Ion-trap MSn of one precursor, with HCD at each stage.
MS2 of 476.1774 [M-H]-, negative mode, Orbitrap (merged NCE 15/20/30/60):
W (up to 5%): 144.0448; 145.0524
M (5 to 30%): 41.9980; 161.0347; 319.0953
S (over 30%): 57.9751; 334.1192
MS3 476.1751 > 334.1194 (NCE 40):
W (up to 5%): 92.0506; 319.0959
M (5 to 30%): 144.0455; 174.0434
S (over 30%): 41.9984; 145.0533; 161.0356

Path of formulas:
C25H26N5O3S- -(C6H10N2S)-> C19H16N3O3-
So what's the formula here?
C25H27N5O3S
Name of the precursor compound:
N-(3-{[2-(5-METHOXY-1H-INDOL-3-YL)ETHYL]CARBAMOYL}PHENYL)-5-(2-METHYLPROPYL)-1,3,4-THIADIAZOLE-2-CARBOXAMIDE
What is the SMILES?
n1nc(CC(C)C)sc1C(=O)Nc1cccc(C(=O)NCCc2c[nH]c3ccc(OC)cc23)c1
